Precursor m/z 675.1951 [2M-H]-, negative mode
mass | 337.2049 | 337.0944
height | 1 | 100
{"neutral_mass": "338.1013", "formula": "C15H16F2N4OS", "fragments": "337.0944 C15H15F2N4OS-", "instrument": "Bruker timsTOF Pro 2", "collision_energy": "20 eV", "ccs": "257.7"}
